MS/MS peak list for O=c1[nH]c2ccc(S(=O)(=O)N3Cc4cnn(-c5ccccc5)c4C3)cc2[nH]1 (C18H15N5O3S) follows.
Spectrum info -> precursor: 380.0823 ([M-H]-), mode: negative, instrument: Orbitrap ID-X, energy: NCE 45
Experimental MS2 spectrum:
mass/charge|relative abundance|label
41.998|5|CNO-
65.998|3|
68.014|2|
93.022|3|
107.025|8|
108.032|3|
132.032|100|
133.040|19|C7H5N2O-
135.019|15|
148.027|96|
158.035|5|
195.994|14|
197.002|5|C7H5N2O3S-
380.082|5|C18H14N5O3S-
